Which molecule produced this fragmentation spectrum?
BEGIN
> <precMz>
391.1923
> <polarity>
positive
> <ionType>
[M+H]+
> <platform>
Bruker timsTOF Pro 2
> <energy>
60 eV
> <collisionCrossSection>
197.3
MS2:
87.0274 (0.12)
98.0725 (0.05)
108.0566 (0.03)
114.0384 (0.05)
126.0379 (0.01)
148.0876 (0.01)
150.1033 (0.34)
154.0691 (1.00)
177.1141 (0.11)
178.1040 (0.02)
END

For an [M+H]+ ion, the uncharged species has mass 391.1923 - 1.0073 = 390.1850 Da.
The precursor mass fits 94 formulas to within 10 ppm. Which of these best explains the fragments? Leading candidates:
C15H27FN6O3S +0.2 ppm, 100%
C16H31N4O3PS -1.1 ppm, 100%
C18H26N6O2S +3.1 ppm, 100%
Tie-break: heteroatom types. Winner C18H26N6O2S (+3.1 ppm, RDBE 9); runner-up C15H27FN6O3S needs more element kinds.
Fragment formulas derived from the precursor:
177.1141 C9H13N4+, loss of C9H14N2O2S
154.0691 C8H12NS+, loss of C10H15N5O2
150.1033 C8H12N3+, loss of C10H15N3O2S
114.0384 C5H8NS+, loss of C13H19N5O2
98.0725 C4H8N3+, loss of C14H19N3O2S
Substructure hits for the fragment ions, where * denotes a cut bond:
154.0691 *C(C)(C)c1nc(C)c(C)s1
114.0384 *c1nc(C)c(C)s1
98.0725 *N(*)c1ccn(C)n1
Note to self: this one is Cc1nc(C(C)(C)NC(=O)NC2CCCN(c3ccn(C)n3)C2=O)sc1C, C18H26N6O2S.
